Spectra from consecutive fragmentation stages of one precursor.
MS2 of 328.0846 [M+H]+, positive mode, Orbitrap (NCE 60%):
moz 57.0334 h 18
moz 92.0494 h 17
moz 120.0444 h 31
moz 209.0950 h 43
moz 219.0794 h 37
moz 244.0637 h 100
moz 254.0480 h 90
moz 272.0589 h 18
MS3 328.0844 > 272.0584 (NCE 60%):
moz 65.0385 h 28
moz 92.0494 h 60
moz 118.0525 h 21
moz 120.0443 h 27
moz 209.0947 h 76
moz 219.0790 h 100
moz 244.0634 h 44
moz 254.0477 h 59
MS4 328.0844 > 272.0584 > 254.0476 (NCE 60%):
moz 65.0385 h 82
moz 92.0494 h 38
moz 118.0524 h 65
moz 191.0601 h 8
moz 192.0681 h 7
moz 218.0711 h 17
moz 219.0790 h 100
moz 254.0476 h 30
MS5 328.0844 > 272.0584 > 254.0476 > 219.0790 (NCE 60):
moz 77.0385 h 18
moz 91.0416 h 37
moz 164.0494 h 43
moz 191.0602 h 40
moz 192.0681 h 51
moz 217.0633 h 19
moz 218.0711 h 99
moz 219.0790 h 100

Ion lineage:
C17H15ClN3O2+ -(C3H4O)-> C14H11ClN3O+ -(H2O)-> C14H9ClN3+ -(Cl)-> C14H9N3+
{"formula": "C17H14ClN3O2", "smiles": "CCC(=O)Nc1ccccc1-c1nc2cc(Cl)ccc2[nH]c1=O"}
